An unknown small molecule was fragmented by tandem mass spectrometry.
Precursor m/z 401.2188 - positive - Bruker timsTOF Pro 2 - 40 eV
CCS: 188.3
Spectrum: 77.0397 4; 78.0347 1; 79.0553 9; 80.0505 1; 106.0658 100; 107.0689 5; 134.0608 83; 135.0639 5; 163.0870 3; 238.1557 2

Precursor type [M+H]+; M(neutral) = 401.2188 - 1.0073 = 400.2115 Da.
How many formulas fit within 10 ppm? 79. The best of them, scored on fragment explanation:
C14H28N10O2S -0.5 ppm, 100%
C21H28N4O4 +1.2 ppm, 100%
C18H29FN4O5 -1.7 ppm, 100%
Parsimony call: C21H28N4O4 (+1.2 ppm, RDBE 10) beats C14H28N10O2S, which covers the fragments equally but needs more heteroatom kinds.
Key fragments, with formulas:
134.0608 C8H8NO+, loss of C13H21N3O3
106.0658 C7H8N+, loss of C14H21N3O4
79.0553 C6H7+, loss of C15H22N4O4
77.0397 C6H5+, loss of C15H24N4O4
Q: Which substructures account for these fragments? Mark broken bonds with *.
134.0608 *C(=O)c1cccn1C1CC1
106.0658 *c1cccn1C1CC1
The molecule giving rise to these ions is CCOC1(c2nc(C3CCCO3)no2)CCN(C(=O)c2cccn2C2CC2)CC1 (C21H28N4O4).
